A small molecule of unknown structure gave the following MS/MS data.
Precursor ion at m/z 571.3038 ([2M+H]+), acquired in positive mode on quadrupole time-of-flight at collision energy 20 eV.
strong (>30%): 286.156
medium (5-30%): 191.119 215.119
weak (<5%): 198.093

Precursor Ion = C32H39N6O4+
Formula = C16H19N3O2
Rdbe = 9
Smiles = CCNC(=O)NCc1ccc(Cn2ccccc2=O)cc1
